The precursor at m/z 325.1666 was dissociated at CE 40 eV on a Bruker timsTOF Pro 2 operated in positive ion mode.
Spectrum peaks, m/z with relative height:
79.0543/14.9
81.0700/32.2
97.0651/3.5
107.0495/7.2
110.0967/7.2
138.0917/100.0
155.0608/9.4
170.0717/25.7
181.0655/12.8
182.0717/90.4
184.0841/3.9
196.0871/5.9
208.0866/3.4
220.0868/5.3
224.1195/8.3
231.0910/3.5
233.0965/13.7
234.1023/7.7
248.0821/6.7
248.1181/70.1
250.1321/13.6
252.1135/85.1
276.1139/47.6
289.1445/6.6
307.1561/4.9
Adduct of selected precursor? [M+H]+. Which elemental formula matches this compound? C18H20N4O2. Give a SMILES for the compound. CNC(=O)CC1(O)CCCN(c2c(C#N)cnc3ccccc23)C1.
